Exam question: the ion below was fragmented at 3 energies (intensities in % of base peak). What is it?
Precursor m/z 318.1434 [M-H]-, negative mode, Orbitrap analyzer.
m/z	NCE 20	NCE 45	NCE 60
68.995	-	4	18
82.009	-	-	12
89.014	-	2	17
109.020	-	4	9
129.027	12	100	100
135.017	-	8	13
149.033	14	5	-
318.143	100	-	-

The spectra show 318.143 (C14H19F3N3O2-) as the strongest signal at low energy, with 129.027 (C5H3F2N2-) taking its place at high energy.
Question: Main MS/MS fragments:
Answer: 149.033 C5H4F3N2-, 135.017 C4H2F3N2-, 129.027 C5H3F2N2-, 89.014 C5HN2-, 68.995 CF3-
Question: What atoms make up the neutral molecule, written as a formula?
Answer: C14H20F3N3O2
Question: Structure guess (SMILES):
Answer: CC1(C)CC(NC(=O)Cn2ccc(C(F)(F)F)n2)C(C)(C)O1
